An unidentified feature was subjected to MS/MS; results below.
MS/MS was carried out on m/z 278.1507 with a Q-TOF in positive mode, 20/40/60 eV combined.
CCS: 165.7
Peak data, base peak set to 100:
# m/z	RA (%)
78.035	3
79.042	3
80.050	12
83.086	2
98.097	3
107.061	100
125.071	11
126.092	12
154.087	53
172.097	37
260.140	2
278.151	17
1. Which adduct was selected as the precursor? [M+H]+
2. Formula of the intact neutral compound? C14H19N3O3
3. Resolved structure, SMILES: O=C(CC1CCCCNC1=O)Nc1cnccc1CO
4. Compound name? N-[4-(hydroxymethyl)pyridin-3-yl]-2-(2-oxoazepan-3-yl)acetamide
